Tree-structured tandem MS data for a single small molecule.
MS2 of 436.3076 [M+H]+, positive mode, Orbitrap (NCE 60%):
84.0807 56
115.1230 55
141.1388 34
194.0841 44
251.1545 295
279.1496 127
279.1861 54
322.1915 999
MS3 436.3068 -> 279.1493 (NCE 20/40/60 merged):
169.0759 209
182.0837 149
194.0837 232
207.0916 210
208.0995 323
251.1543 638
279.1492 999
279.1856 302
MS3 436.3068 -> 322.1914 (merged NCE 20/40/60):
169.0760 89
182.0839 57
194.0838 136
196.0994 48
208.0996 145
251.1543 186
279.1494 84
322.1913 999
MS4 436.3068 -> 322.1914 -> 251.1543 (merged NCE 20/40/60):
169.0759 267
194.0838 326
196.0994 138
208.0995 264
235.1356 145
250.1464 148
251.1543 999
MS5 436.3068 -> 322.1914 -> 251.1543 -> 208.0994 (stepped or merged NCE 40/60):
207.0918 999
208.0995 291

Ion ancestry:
C26H38N5O+ -(C8H19N3)-> C18H19N2O+
C26H38N5O+ -(C6H14N2)-> C20H24N3O+ -(C3H5NO)-> C17H19N2+ -(C3H7)-> C14H12N2+
Formula	C26H37N5O
Smiles	c1cc(-c2cccc(C(=O)NCCN3CCN(CC)CC3)c2)cnc1N1CCCCCC1
Name	3-[6-(AZEPAN-1-YL)PYRIDIN-3-YL]-N-[2-(4-ETHYLPIPERAZIN-1-YL)ETHYL]BENZAMIDE
